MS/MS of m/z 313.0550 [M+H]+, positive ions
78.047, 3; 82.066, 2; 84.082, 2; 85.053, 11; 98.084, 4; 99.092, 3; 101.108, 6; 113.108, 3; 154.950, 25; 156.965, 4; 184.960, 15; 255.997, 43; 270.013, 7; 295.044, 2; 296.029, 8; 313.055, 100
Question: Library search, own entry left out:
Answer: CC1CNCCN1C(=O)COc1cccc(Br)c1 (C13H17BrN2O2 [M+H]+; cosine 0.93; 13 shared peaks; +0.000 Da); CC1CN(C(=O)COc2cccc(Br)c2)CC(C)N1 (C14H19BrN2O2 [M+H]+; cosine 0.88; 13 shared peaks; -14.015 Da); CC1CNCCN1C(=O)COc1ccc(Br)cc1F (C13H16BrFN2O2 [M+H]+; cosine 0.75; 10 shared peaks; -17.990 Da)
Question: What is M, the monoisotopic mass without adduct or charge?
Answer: 312.0473
Question: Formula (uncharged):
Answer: C13H17BrN2O2
Question: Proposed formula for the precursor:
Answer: C13H18BrN2O2+
Question: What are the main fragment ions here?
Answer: 255.997 C10H11BrNO2+, 184.960 C7H6BrO+, 154.950 C6H4Br+
Question: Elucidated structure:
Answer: CC1CN(C(=O)COc2cccc(Br)c2)CCN1
Question: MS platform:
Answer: Bruker timsTOF Pro 2
Question: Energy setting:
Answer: stepped 20/40/60 eV
Question: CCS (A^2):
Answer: 160.9
